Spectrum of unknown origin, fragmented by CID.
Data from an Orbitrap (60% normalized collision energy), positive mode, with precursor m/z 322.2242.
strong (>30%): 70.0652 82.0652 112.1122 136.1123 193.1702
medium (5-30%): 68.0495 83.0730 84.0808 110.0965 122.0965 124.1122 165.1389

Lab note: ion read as [M+H]+, so M = 322.2242 - 1.0073 = 321.2169 Da.
Of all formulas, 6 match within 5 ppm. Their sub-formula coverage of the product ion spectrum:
C16H27N5O2 +1.4 ppm, 100%
C13H28FN5O3 -2.2 ppm, 68%
C11H28ClN9 +4.1 ppm, 68%
In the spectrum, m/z 193.1702 is attributed to C12H21N2+ from C16H27N5O2, which C11H28ClN9 cannot reproduce.
Looks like C16H27N5O2 is the answer: fragments fit, +1.4 ppm, RDBE 6.
Breaking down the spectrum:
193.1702 C12H21N2+, loss of C4H7N3O2
136.1123 C9H14N+, loss of C7H14N4O2
112.1122 C7H14N+, loss of C9H14N4O2
82.0652 C5H8N+, loss of C11H20N4O2
70.0652 C4H8N+, loss of C12H20N4O2
These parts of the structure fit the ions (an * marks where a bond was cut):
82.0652 *C1CCCN(*)C1
70.0652 *CN(*)C(C)C
Final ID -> c1c(CO)nnn1C1CCCN(C2CCCN(C(C)C)C2=O)C1 | C16H27N5O2
